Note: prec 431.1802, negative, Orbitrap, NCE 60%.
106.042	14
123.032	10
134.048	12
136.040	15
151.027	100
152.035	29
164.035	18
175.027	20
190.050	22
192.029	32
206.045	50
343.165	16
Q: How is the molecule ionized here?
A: [M+HCOO]-
Q: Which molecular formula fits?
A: C21H26N2O5
Q: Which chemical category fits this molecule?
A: Benzoxazines / Benzoxazinones
Q: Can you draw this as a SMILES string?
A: COc1ccc(CC(C)(C)NCC(O)c2cc(O)cc3c2OCC(=O)N3)cc1
Q: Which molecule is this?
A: Olodaterol
